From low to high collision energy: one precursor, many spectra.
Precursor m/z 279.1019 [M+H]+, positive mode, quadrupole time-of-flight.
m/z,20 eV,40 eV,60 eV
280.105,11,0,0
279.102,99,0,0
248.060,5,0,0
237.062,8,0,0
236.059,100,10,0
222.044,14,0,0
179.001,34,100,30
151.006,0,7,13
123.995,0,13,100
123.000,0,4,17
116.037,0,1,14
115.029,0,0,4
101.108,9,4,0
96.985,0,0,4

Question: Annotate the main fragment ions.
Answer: 236.059 C11H11ClN3O+, 222.044 C10H9ClN3O+, 179.001 C8H4ClN2O+, 151.006 C7H4ClN2+, 116.037 C7H4N2+
Question: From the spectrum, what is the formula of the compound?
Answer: C13H15ClN4O
Question: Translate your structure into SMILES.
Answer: CN1CCN(C(=O)c2n[nH]c3ccc(Cl)cc23)CC1
